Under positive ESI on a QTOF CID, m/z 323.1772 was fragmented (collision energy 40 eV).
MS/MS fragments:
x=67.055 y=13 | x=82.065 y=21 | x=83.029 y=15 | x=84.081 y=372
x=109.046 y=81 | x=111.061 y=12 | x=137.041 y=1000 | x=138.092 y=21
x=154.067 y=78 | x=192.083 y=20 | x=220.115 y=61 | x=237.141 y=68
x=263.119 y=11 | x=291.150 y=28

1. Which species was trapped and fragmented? [M+H]+
2. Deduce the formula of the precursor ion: C17H24FN2O3+
3. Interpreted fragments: 237.141 C13H18FN2O+; 154.067 C8H9FNO+; 137.041 C8H6FO+; 109.046 C7H6F+; 84.081 C5H10N+
4. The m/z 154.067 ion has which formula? C8H9FNO+
5. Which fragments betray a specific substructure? 109.046 = fluorobenzyl; 84.081 = tetrahydropyridinium (piperidine type)
6. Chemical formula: C17H23FN2O3
7. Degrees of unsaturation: 7
8. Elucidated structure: COCCC(=O)N1CCC(NC(=O)c2cc(C)ccc2F)CC1
9. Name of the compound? 2-fluoro-N-[1-(3-methoxypropanoyl)piperidin-4-yl]-5-methylbenzamide
